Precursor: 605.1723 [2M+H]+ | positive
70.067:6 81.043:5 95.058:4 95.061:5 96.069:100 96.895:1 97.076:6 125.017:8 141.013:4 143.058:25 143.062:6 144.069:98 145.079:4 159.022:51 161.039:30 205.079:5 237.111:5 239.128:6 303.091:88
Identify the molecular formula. C14H14N4O2S. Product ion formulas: 159.022 C5H7N2O2S+, 144.069 C9H8N2+, 143.062 C9H7N2+, 141.013 C5H5N2OS+, 97.076 C5H9N2+, 96.069 C5H8N2+, 95.061 C5H7N2+, 81.043 C4H5N2+. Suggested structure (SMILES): C1CN(S(=O)(=O)c2c(C)n[nH]c2C)c2cc(C#N)ccc21. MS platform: Bruker timsTOF Pro 2. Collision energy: 60 eV. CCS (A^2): 231.0.
